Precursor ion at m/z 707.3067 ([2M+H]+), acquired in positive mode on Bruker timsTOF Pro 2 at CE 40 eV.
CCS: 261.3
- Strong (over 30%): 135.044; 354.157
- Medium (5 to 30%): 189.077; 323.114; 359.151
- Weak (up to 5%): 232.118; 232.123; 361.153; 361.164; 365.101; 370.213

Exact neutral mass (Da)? 353.1488
Determine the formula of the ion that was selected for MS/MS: C36H39N10O6+
Which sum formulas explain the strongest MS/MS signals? 354.157 C18H20N5O3+, 323.114 C17H15N4O3+, 135.044 C8H7O2+
State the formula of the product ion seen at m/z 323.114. C17H15N4O3+
Characteristic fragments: 135.044 = methylenedioxybenzyl or methoxybenzoyl
Assigned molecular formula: C18H19N5O3
What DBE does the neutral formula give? 12
Q: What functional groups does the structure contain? amide; benzene ring; pyrazole
SMILES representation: CN(Cc1ccc2c(c1)OCO2)C(=O)c1cn(C)nc1-c1cnn(C)c1
